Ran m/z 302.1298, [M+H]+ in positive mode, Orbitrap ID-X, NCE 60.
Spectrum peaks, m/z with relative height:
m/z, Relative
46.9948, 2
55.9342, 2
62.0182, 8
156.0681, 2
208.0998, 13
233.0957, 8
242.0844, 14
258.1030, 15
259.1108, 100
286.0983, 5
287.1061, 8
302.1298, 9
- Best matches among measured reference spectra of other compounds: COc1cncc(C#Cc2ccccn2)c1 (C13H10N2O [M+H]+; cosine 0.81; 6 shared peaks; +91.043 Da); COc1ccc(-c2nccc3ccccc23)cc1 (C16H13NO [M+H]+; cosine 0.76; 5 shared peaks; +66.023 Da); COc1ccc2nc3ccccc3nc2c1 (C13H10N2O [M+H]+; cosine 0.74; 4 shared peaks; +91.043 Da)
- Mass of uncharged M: 301.1215
- Which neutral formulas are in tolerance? C10H24ClN3O3S (-0.6 ppm), C7H18F2N7O2P (-0.8 ppm), C19H15N3O (+3.4 ppm); 18 CHNOPSFCl formulas within 5 ppm
- Which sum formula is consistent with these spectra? C19H15N3O
- Annotated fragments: 287.1061 C18H13N3O+, 258.1030 C17H12N3+, 242.0844 C17H10N2+
- Deduced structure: COc1cccc(-c2cc(-c3ccccc3)nc(N)c2C#N)c1
- Identified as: 2-amino-4-(3-methoxyphenyl)-6-phenylnicotinonitrile
